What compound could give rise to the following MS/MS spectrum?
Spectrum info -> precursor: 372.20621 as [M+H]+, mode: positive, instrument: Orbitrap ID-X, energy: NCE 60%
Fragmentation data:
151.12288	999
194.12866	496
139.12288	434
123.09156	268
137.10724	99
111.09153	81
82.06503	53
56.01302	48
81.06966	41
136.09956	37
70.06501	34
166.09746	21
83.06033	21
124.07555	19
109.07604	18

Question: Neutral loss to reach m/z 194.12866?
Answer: C6H14N2O2S
Question: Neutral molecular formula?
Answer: C16H29N5O3S
Question: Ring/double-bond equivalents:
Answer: 5
Question: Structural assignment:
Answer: CCc1nn(C)c(CC)c1CNC(=O)N1CCC(CS(N)(=O)=O)CC1
